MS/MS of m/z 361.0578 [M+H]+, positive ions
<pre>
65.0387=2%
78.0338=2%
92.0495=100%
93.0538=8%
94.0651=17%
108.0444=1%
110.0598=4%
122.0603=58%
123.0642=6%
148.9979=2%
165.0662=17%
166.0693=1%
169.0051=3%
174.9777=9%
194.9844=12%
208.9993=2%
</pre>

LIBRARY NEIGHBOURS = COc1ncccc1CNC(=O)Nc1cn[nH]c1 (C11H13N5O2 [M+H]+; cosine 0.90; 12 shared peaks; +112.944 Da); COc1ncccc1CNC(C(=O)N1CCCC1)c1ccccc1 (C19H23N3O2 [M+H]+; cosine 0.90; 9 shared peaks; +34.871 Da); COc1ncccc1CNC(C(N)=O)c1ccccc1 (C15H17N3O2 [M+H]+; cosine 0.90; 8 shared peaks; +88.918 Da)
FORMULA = C13H11F3N4O3S
GROUPS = amide, methoxy, pyridine, thiazole, trifluoromethyl
SMILES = COc1ncccc1CNC(=O)C(=O)Nc1nc(C(F)(F)F)cs1
INSTRUMENT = Bruker timsTOF Pro 2
COLLISION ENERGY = 40 eV
CCS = 188.1
